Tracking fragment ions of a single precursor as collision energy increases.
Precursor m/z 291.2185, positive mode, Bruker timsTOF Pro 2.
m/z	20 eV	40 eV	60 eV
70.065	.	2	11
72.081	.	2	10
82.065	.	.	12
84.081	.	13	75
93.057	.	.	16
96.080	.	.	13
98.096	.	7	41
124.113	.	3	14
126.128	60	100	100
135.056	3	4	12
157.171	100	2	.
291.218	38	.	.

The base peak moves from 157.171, C9H21N2+, at the lowest energy to 126.128, C8H16N+, at the highest.
Adduct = [M+H]+
Fragments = 157.171 C9H21N2+, 135.056 C7H7N2O+, 126.128 C8H16N+, 124.113 C8H14N+, 98.096 C6H12N+, 96.080 C6H10N+, 93.057 C6H7N+, 84.081 C5H10N+
Formula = C16H26N4O
Smiles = CCCN1CCC(N(C)C(=O)NCc2ccncc2)CC1
